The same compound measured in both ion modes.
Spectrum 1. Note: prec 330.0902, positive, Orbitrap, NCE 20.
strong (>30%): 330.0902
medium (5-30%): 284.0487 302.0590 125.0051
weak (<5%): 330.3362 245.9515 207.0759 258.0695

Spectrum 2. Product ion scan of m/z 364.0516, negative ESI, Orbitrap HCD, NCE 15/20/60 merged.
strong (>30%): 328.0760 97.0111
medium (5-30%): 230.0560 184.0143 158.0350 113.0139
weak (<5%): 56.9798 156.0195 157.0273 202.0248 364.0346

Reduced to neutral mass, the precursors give 329.0829 from 330.0902 as [M+H]+, 329.0822 from 364.0516 as [M+Cl]-.
Neutral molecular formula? C16H15N3O3S. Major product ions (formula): from the [M+Cl]- precursor, 328.0760 C16H14N3O3S-, 230.0560 C11H8N3O3-, 184.0143 C9H2N3O2-, 158.0350 C8H4N3O-, 97.0111 C5H5S-. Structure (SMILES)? CCOC(=O)c1cnn2ccc(NC(=O)c3cc(C)cs3)cc12.
